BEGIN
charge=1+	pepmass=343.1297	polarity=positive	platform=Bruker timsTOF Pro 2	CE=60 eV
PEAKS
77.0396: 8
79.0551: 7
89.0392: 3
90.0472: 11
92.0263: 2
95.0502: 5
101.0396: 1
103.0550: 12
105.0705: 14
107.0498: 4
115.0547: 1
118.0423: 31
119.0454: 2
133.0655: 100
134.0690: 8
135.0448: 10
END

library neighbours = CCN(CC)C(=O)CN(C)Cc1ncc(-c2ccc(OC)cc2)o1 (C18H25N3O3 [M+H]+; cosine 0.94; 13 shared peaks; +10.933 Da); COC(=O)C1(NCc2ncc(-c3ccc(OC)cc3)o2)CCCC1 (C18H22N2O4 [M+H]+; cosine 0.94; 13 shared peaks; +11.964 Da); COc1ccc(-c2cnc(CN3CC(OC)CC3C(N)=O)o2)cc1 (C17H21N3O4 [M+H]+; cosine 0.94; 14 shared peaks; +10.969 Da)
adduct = [M+H]+
candidate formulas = C11H24ClN4O4P (+0.2 ppm), C21H17F3O (-2.1 ppm), C18H18N2O5 (+2.5 ppm), C10H23ClN6O3S (-4.9 ppm), C18H19ClN4O (-6.8 ppm); 74 CHNOPSFCl formulas within 10 ppm
formula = C18H18N2O5
smiles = COc1cccc(-c2cnc(CN3C(=O)OC4(CCCC4)C3=O)o2)c1
